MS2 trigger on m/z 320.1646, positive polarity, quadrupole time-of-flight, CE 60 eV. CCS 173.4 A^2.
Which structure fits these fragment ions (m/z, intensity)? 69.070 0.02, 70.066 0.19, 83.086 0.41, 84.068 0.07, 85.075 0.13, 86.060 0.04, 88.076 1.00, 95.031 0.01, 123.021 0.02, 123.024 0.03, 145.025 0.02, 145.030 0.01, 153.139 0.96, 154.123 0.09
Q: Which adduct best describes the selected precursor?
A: [M+H]+
Q: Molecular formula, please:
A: C13H25N3O4S
Q: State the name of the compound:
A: 2-cyclopentyl-N-{2-[(morpholine-4-sulfonyl)amino]ethyl}acetamide
Q: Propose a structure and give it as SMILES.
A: C1CCCC1CC(=O)NCCNS(=O)(=O)N1CCOCC1
